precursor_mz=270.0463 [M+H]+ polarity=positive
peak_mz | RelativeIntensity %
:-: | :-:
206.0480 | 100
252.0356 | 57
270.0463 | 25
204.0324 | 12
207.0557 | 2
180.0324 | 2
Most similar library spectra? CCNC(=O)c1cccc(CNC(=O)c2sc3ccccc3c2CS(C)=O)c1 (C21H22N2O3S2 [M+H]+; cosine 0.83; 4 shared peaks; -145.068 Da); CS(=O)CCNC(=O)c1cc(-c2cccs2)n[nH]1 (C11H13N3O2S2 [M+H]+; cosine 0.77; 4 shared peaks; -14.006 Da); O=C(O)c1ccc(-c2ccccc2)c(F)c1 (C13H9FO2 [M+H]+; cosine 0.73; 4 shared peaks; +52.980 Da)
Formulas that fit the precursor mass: C11H12ClN3OS (+0.2 ppm), C8H15NO5S2 (-0.5 ppm), C7H10F2N3O4P (+4.9 ppm); 17 CHNOPSFCl formulas within 5 ppm
Chemical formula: C11H12ClN3OS
Can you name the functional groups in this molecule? pyridine, aryl chloride
Inferred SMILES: C[S+]([O-])CCNc1ccc2cc(Cl)cnc2n1
MS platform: Orbitrap ID-X
Energy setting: 15% (normalized)
